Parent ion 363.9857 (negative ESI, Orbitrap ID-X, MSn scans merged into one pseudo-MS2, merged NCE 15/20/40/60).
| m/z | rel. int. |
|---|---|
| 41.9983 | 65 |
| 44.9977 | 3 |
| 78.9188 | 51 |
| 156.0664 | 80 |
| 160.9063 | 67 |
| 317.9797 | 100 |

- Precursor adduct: [M+HCOO]-
- Neutral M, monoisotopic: 318.9878
- State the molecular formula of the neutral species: C11H14BrNO3S
- Structure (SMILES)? O=C(NCC1(O)CCOCC1)c1cc(Br)cs1
